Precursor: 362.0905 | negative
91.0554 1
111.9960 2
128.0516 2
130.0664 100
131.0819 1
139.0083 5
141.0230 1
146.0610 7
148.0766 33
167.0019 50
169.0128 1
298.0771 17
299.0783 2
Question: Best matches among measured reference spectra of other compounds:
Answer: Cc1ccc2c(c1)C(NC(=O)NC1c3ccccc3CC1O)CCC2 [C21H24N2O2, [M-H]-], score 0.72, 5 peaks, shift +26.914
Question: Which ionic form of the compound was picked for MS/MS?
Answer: [M+HCOO]-
Question: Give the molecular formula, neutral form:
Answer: C16H16ClN3O2
Question: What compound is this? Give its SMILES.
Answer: O=C(NCc1ccc(Cl)cn1)NC1c2ccccc2CC1O
Question: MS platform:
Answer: Bruker timsTOF Pro 2
Question: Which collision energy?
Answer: 40 eV
Question: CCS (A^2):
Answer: 186.2
